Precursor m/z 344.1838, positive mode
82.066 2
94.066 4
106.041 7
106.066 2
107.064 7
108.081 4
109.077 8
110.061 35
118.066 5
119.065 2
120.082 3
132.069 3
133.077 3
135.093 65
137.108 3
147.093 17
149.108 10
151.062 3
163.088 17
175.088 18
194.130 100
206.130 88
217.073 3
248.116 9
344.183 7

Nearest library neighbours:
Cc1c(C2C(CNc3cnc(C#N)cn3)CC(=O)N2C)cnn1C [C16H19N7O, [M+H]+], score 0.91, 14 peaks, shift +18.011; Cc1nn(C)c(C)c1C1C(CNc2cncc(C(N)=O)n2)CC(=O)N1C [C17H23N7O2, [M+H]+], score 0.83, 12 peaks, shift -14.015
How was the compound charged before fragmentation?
[M+H]+
Formula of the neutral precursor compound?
C16H21N7O2
Any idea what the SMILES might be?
Cc1c(C2C(CNc3cncc(C(N)=O)n3)CC(=O)N2C)cnn1C
MS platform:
Bruker timsTOF Pro 2
CE:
stepped 20/40/60 eV
CCS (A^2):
180.0
